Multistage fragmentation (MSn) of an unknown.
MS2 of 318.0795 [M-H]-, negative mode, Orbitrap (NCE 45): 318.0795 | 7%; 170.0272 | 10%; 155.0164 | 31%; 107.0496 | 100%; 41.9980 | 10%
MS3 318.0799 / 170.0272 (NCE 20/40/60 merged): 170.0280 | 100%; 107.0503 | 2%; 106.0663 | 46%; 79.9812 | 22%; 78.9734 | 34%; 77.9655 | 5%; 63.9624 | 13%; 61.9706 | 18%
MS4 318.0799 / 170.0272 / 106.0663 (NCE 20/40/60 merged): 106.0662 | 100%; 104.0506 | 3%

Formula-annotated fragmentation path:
C16H16NO4S-, minus C9H8O2 gives C7H8NO2S-, minus O2S gives C7H8N-
1. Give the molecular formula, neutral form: C16H17NO4S
2. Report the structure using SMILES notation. Cc1ccc(S(=O)(=O)NC(=O)COc2ccccc2C)cc1
